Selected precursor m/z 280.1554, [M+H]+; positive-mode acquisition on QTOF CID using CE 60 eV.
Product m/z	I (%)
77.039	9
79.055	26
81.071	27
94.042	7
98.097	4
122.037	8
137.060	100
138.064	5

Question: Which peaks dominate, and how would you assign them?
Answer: 137.060 C8H9O2+, 122.037 C7H6O2+, 98.097 C6H12N+, 94.042 C6H6O+, 81.071 C6H9+, 79.055 C6H7+, 77.039 C6H5+
Question: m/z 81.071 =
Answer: C6H9+
Question: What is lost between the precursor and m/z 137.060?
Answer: C7H13NO2
Question: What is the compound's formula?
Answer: C15H21NO4
Question: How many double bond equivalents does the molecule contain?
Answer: 6
Question: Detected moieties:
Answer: carboxylic acid; amide; furan
Question: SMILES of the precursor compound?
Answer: CCc1oc(C(=O)NC2(C(=O)O)CCCCC2)cc1C
Question: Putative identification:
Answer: 1-(5-ethyl-4-methylfuran-2-amido)cyclohexane-1-carboxylic acid
